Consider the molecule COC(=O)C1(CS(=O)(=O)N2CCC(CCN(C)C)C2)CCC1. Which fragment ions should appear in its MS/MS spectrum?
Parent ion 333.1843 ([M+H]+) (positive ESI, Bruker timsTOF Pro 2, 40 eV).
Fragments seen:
67.055; 3
95.050; 6
96.081; 5
98.097; 22
110.097; 4
112.112; 4
169.134; 4
196.133; 7
273.127; 100
301.159; 40
305.154; 25
333.186; 23
